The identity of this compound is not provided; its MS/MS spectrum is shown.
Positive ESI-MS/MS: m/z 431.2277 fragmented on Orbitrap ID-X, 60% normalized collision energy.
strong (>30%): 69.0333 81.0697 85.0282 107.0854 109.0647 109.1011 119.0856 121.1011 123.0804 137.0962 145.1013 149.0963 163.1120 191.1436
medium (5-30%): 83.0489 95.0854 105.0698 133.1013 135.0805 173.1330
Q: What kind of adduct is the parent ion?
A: [M+H]+
Q: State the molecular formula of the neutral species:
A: C21H34O9
Q: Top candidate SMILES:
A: CC1=C2CC(O)(C(C)(C)O)C(OC3OC(CO)C(O)C(O)C3O)CC(C)C2CC1=O
Q: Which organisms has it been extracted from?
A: Gardenia jasminoides
